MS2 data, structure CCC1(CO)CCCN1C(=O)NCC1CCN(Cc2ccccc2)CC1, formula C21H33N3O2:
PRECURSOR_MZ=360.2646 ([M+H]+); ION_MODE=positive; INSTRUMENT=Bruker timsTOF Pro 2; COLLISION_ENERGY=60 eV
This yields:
Big peaks (above 30% of base peak)	91.0547 [C7H7+]
Mid-size peaks (5-30%)	95.0859 [C7H11+] / 96.0813 [C6H10N+]
Small peaks (below 5%)	100.0765 [C5H10NO+] / 110.0969 [C7H12N+] / 113.0966 [C7H13O+] / 188.1439 [C13H18N+]
